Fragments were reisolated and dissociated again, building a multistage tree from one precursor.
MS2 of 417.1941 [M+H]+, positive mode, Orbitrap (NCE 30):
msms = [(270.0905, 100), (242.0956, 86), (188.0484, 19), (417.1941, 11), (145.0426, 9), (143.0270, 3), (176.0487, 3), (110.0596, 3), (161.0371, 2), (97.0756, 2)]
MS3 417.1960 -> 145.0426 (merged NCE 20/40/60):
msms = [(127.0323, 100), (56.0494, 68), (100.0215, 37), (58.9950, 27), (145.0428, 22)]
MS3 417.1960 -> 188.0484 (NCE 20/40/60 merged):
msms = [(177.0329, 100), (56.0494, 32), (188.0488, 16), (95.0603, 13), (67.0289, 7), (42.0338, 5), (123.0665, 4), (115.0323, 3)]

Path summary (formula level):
C21H29N4O3S+ -(C16H20N2O2)-> C5H9N2OS+
C21H29N4O3S+ -(C15H19NO)-> C6H10N3O2S+
What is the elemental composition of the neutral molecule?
C21H28N4O3S
Give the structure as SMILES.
CCn1cnc(S(=O)(=O)N2CCC(C(=O)Nc3cccc4c3CCCC4)CC2)c1
